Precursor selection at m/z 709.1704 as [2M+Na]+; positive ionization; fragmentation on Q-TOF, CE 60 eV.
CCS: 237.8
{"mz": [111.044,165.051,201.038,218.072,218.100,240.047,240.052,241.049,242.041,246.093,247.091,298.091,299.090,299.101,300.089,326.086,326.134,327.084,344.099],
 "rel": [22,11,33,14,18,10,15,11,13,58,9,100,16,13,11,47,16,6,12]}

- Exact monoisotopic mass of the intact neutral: 343.0890
- What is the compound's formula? C15H18FNO5S
- Precursor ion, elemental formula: C30H36F2N2NaO10S2+
- Assign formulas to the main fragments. 111.044 C6H7O2+
- Please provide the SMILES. CS(=O)(=O)Cc1ccc(F)cc1CNC(=O)C1(C(=O)O)CCC1
